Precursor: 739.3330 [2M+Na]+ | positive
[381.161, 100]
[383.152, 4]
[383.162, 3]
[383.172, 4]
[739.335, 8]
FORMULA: C20H26N2O2S
RDBE: 9
INSTRUMENT: Bruker timsTOF Pro 2
COLLISION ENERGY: 20 eV
CCS: 285.9
